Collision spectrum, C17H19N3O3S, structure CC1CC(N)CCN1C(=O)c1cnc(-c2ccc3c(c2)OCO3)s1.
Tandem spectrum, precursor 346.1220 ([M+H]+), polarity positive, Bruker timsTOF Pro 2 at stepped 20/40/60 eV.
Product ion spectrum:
dominant, over 30%: 204.0124 232.0069 346.1231 | intermediate, 5 to 30%: 99.0564 146.0243 147.0323 148.0224 206.0280
